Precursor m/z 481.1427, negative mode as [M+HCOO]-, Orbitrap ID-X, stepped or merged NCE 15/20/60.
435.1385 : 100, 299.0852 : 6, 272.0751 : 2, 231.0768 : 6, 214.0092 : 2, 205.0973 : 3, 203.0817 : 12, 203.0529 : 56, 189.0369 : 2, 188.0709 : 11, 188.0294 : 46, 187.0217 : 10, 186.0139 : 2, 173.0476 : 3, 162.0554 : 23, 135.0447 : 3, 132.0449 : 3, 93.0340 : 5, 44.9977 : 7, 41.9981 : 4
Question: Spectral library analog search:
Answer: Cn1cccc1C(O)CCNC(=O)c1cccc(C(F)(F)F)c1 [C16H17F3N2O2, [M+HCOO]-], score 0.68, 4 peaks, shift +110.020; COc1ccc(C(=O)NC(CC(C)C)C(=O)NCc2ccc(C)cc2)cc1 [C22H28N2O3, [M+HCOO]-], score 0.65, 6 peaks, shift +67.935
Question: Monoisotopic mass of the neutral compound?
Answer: 436.1457
Question: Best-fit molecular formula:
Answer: C24H24N2O4S
Question: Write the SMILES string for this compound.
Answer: COc1ccc(-c2cc(C(=O)N3CCN(C(=O)c4cccc(O)c4)CC3)sc2C)cc1
